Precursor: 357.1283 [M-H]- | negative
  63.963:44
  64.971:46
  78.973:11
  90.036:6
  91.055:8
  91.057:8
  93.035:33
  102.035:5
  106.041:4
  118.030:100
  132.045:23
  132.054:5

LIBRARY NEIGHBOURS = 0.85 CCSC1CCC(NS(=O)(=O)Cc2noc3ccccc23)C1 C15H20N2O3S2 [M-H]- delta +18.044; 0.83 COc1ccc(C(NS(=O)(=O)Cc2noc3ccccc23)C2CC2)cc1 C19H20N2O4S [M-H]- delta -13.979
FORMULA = C19H22N2O3S
SMILES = O=S(=O)(Cc1noc2ccccc12)NC(c1ccccc1C)C(C)C
INSTRUMENT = Bruker timsTOF Pro 2
COLLISION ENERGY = 60 eV
CCS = 180.6
